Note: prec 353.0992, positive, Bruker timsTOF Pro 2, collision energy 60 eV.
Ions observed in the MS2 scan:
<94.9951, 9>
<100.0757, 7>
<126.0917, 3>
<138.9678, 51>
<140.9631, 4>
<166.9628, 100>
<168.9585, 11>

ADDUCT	[M+H]+
FORMULA	C16H20N2O3S2
GROUPS	amide, tertiary amine, morpholine, thiophene
SMILES	C(C1CN(C(=O)c2cc3sccc3s2)CCO1)N1CCOCC1
